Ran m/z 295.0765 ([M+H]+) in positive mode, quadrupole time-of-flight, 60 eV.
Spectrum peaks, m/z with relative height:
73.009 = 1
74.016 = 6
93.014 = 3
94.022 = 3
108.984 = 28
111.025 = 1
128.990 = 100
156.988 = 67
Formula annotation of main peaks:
128.990 C6H3ClF+, 108.984 C6H2Cl+, 93.014 C6H2F+
Assign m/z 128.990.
C6H3ClF+
What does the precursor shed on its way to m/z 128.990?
C7H10N4O
Which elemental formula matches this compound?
C13H12ClFN4O
Count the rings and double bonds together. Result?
9
Substructures:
amide; benzene ring; aryl fluoride; aryl chloride
Report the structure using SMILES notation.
Cc1nnc(NC(=O)c2ccc(F)cc2Cl)n1C1CC1
